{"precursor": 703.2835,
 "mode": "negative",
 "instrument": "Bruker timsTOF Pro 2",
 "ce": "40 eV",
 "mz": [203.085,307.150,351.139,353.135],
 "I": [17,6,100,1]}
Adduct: [2M-H]-
Neutral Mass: 352.1457
Formula: C17H24N2O4S
Precursor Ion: C34H47N4O8S2-
Fragments: 203.085 C8H15N2O2S-
Groups: carboxylic acid; tertiary amine; sulfonamide; benzene ring; pyrrolidine
Smiles: Cc1cc(C(=O)O)cc(S(=O)(=O)N2CCC(N3CCCC3)C2)c1C
